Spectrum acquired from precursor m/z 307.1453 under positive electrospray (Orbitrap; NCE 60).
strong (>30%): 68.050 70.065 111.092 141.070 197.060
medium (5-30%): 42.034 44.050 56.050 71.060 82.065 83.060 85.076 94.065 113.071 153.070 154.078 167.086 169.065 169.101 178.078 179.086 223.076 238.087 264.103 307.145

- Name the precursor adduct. [M+H]+
- exact_mass_neutral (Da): 306.1368
- Which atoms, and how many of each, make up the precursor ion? C19H19N2O2+
- Annotated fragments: 197.060 C13H9O2+, 70.065 C4H8N+, 68.050 C4H6N+
- Label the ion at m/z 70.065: C4H8N+
- Anyone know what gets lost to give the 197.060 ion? C6H10N2
- Elemental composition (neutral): C19H18N2O2
- Note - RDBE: 12
- Classification: Organoheterocyclic compounds > Diazinanes > Piperazines
- Please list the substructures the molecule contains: secondary amine; aniline nitrogen; benzene ring; piperazine
- Tentative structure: O=c1cc(N2CCNCC2)oc2c(-c3ccccc3)cccc12
